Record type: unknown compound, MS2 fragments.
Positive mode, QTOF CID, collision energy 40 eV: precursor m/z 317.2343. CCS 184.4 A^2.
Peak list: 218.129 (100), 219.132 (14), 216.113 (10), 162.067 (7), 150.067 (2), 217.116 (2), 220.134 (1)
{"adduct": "[M+H]+", "neutral_mass": "316.2263", "precursor_ion": "C18H29N4O+", "fragments": "218.129 C12H16N3O+, 216.113 C12H14N3O+, 162.067 C8H8N3O+", "formula": "C18H28N4O", "rdbe": "7", "groups": "urea, pyridine, piperidine", "smiles": "C1CCCN(c2cc(CNC(=O)N(C)CC3CCC3)ccn2)C1", "name": "3-(cyclobutylmethyl)-3-methyl-1-{[2-(piperidin-1-yl)pyridin-4-yl]methyl}urea"}
